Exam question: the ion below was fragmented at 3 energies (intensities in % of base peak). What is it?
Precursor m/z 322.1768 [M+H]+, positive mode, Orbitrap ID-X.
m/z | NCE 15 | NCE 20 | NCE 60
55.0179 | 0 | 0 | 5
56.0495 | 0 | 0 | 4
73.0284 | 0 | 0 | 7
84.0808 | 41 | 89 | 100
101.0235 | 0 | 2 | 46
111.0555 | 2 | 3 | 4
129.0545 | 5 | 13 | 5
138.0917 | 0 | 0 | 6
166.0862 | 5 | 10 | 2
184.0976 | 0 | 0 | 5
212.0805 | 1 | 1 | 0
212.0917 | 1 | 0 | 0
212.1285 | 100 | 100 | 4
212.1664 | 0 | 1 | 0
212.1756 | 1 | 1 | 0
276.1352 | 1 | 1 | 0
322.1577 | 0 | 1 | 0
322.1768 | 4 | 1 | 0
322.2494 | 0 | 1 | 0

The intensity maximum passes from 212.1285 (C11H18NO3+) at low energy to 84.0808 (C5H10N+) at high energy.
fragments: 212.1285 C11H18NO3+, 166.0862 C9H12NO2+, 129.0545 C6H9O3+, 101.0235 C4H5O3+, 84.0808 C5H10N+
formula: C16H23N3O4
smiles: CCOC(=O)CCC(=O)N1CCCC(Oc2ccnc(C)n2)C1
